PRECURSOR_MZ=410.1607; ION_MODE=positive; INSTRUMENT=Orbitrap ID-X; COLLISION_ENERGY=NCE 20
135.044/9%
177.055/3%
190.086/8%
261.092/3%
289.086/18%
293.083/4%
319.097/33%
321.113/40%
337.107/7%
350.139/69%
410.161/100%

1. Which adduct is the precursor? [M+H]+
2. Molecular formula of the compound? C23H23NO6
3. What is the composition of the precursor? C23H24NO6+
4. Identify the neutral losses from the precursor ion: C2H4O2 (acetic acid) to 350.139
5. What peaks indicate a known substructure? 135.044 = methylenedioxybenzyl or methoxybenzoyl
6. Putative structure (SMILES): CC(=O)OC1Cc2cc3c(cc2C2N(C)Cc4c(ccc5c4OCO5)C12C)OCO3
7. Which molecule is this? Acetylcorynoline
